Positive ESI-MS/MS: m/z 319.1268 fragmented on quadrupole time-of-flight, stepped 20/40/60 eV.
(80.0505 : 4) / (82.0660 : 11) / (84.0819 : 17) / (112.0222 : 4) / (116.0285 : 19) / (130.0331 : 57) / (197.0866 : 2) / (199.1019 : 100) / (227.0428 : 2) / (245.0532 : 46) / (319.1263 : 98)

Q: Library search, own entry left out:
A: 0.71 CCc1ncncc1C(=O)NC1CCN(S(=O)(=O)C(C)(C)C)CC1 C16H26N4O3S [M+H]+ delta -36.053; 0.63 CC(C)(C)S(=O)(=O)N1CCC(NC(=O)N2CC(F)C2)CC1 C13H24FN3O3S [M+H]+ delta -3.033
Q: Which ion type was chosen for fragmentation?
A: [M+H]+
Q: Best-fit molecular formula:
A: C12H22N4O2S2
Q: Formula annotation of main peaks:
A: 245.0532 C8H13N4OS2+, 199.1019 C8H15N4S+, 130.0331 C5H8NOS+
Q: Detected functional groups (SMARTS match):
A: sulfonamide; piperidine
Q: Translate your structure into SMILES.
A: CC(C)(C)S(=O)(=O)N1CCC(Nc2nc(C)ns2)CC1
